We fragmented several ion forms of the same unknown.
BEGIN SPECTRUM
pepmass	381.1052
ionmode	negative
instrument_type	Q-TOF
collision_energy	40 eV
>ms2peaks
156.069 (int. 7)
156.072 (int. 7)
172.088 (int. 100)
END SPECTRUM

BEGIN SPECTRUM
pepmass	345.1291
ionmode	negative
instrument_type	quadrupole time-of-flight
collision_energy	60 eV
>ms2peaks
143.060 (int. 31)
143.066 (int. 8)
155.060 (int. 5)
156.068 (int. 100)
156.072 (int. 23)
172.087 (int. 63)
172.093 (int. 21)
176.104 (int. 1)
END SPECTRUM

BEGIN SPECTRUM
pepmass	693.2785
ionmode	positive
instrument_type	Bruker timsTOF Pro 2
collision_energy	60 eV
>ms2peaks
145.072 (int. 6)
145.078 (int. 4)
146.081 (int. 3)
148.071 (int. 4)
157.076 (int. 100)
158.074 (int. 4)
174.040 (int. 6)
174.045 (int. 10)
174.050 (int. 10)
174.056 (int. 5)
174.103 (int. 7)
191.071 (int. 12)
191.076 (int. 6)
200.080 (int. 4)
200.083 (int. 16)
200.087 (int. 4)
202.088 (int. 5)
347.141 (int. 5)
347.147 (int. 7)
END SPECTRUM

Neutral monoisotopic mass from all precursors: 346.1358 from 381.1052 as [M+Cl]-, 346.1364 from 345.1291 as [M-H]-, 346.1356 from 693.2785 as [2M+H]+.
Formula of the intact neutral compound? C16H16F2N6O
What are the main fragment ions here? from the [M-H]- precursor, 172.087 C10H10N3-, 155.060 C10H7N2-, 143.060 C9H7N2-
Candidate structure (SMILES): O=C(NCc1ncc(-c2ccccc2)[nH]1)Nc1ccn(CC(F)F)n1
Exam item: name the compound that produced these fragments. 3-[1-(2,2-difluoroethyl)-1H-pyrazol-3-yl]-1-[(5-phenyl-1H-imidazol-2-yl)methyl]urea
